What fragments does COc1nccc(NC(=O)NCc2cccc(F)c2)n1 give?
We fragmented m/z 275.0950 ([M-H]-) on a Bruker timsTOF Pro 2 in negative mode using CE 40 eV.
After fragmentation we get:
m/z	Int.
124.0513	100
109.0276	17
92.0249	2
CCS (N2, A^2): 176.2
